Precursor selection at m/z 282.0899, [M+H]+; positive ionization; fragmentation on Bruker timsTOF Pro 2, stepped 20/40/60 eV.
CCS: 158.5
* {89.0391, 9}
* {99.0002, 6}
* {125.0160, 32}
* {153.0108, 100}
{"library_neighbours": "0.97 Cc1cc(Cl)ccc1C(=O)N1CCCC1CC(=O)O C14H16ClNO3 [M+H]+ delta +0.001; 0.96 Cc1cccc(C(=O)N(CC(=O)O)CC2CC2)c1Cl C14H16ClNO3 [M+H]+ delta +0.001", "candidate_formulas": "C14H16ClNO3 (+2.7 ppm), C9H16FN3O4S (-6.9 ppm), C7H10F3N7O2 (-7.8 ppm), C13H13F2N3S (+10.0 ppm); 35 CHNOPSFCl formulas within 10 ppm", "formula": "C14H16ClNO3", "precursor_ion": "C14H17ClNO3+", "rdbe": "7", "groups": "carboxylic acid; amide; benzene ring; aryl chloride", "name": "3-[1-(2-chloro-4-methylphenyl)-N-cyclopropylformamido]propanoic acid", "smiles": "c1(Cl)cc(C)ccc1C(=O)N(CCC(=O)O)C1CC1"}
